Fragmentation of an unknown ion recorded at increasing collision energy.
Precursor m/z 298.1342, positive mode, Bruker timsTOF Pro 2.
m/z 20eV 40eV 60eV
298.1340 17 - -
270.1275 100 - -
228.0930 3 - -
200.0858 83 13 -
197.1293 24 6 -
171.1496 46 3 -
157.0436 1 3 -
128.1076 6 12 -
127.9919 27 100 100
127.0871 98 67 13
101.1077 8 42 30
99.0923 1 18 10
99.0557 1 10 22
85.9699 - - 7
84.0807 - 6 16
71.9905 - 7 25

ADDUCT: [M+H]+
FORMULA: C12H19N5O2S
SMILES: CC(C)C(=O)N1CCCN(C(=O)Nc2cnns2)CC1
